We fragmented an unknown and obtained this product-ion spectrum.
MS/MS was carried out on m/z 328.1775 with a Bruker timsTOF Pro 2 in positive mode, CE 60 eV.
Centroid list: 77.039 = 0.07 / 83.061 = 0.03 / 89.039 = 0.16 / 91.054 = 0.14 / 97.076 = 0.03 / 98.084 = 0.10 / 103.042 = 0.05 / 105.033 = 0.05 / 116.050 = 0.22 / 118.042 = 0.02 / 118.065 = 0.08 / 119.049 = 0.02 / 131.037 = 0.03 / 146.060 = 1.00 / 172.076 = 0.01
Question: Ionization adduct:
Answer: [M+H]+
Question: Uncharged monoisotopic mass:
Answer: 327.1695
Question: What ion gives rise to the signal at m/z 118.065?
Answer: C8H8N+
Question: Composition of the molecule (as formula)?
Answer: C17H21N5O2
Question: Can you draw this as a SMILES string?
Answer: COc1cc(CN2CCN(C)C(c3nc(C)no3)C2)ccc1C#N
